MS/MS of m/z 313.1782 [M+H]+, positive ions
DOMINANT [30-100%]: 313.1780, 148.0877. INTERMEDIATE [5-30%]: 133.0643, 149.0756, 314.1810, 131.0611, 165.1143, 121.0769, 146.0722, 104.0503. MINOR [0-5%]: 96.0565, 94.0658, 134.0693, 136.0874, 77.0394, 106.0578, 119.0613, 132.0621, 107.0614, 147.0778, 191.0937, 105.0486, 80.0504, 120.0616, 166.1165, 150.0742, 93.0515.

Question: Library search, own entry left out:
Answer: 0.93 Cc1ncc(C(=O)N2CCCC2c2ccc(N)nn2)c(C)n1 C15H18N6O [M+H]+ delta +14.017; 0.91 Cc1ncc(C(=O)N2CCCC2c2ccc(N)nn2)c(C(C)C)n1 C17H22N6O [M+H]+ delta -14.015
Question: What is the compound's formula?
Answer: C16H20N6O
Question: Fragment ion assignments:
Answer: 165.1143 C8H13N4+; 148.0877 C8H10N3+; 131.0611 C8H7N2+
Question: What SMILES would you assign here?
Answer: C1CCC(c2ccc(N)nn2)N1C(=O)c1cncnc1C(C)C
Question: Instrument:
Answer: Bruker timsTOF Pro 2
Question: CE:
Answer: stepped 20/40/60 eV
Question: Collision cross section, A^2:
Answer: 176.5
